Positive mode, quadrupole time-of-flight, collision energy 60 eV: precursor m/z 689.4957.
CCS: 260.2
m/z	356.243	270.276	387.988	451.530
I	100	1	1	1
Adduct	[2M+Na]+
Formula	C18H31N5O
